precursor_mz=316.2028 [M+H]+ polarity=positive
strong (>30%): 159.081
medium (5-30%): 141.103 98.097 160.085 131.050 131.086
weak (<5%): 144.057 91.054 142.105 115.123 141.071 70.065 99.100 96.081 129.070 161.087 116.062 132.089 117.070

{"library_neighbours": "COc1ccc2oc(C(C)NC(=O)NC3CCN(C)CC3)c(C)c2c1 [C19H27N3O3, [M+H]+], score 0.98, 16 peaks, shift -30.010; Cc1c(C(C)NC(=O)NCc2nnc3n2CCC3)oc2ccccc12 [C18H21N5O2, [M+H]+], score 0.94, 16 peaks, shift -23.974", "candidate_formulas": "C16H30NO3P (-2.6 ppm), C18H25N3O2 (+2.7 ppm), C15H29ClF3N (+4.6 ppm), C13H26ClN7 (+5.4 ppm), C15H26F5N (-9.6 ppm); 18 CHNOPSFCl formulas within 10 ppm", "formula": "C18H25N3O2", "smiles": "Cc1c(C(C)NC(=O)NC2CCN(C)CC2)oc2ccccc12", "name": "3-[(1S)-1-(3-methyl-1-benzofuran-2-yl)ethyl]-1-(1-methylpiperidin-4-yl)urea", "instrument": "Bruker timsTOF Pro 2", "collision_energy": "40 eV", "ccs": "176.3"}
